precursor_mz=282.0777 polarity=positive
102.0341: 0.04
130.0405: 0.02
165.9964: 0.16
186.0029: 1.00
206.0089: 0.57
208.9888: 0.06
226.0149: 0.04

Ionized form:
[M+H]+
MolecularFormula:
C11H14F3NO2S
2D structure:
CC(C)CNS(=O)(=O)c1ccccc1C(F)(F)F
Instrument:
Bruker timsTOF Pro 2
CE:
20 eV
CCS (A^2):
152.0
